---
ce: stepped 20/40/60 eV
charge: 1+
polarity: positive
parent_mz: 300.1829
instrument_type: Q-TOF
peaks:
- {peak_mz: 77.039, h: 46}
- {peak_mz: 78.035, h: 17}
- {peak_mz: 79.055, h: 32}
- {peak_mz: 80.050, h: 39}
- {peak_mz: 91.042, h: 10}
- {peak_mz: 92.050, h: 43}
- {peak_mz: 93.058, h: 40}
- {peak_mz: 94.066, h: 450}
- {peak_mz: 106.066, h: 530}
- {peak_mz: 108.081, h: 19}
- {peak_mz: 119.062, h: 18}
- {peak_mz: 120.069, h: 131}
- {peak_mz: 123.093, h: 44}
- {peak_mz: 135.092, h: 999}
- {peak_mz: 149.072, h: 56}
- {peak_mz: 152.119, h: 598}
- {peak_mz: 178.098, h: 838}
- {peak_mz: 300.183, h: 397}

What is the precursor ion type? [M+H]+. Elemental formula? C16H21N5O. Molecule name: 3-{[6-(dimethylamino)pyridin-2-yl]methyl}-1-[2-(pyridin-3-yl)ethyl]urea. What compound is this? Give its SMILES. CN(C)c1cccc(CNC(=O)NCCc2cccnc2)n1.
